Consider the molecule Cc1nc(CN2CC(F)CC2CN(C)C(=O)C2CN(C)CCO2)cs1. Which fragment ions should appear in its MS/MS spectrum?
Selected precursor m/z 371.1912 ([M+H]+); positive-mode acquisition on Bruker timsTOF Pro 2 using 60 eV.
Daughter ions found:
mz,intensity
70.065,7
70.995,36
80.049,4
100.076,15
112.022,100
114.018,6
213.085,4
